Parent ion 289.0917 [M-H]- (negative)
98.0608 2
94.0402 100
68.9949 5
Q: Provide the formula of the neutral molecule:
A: C11H13F3N4O2
Q: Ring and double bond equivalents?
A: 6
Q: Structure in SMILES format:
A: O=C(Nc1ccncn1)N1CCC(O)(C(F)(F)F)CC1
Q: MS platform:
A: Bruker timsTOF Pro 2
Q: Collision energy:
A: 40 eV
Q: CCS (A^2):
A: 180.2
